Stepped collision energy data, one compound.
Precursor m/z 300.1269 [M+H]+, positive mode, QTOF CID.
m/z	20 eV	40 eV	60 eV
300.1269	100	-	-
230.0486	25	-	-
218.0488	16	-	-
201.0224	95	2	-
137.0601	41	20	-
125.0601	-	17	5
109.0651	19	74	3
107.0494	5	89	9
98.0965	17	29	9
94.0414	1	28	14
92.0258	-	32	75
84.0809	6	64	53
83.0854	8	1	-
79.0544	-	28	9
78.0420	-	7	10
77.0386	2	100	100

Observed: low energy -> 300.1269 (C14H22NO4S+) base peak; high energy -> 77.0386 (C6H5+) base peak.
Q: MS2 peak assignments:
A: 230.0486 C9H12NO4S+, 218.0488 C8H12NO4S+, 201.0224 C8H9O4S+, 137.0601 C8H9O2+, 125.0601 C7H9O2+, 109.0651 C7H9O+, 107.0494 C7H7O+, 98.0965 C6H12N+
Q: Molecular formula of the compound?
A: C14H21NO4S
Q: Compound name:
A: 1-(2,5-dimethoxybenzenesulfonyl)-2-methylpiperidine
Q: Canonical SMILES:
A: COc1ccc(OC)c(S(=O)(=O)N2CCCCC2C)c1
